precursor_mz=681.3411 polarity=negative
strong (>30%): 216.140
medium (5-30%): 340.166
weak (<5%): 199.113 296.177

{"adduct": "[2M-H]-", "formula": "C19H23N3O3", "fragments": "340.166 C19H22N3O3-, 216.140 C14H18NO-", "groups": "carboxylic acid; amide; benzene ring; pyrazole", "smiles": "CC1(C)CCC(CC(=O)Nc2ccn(CC(=O)O)n2)c2ccccc21", "name": "2-{3-[2-(4,4-dimethyl-1,2,3,4-tetrahydronaphthalen-1-yl)acetamido]-1H-pyrazol-1-yl}acetic acid", "instrument": "Bruker timsTOF Pro 2", "collision_energy": "60 eV", "ccs": "264.6"}
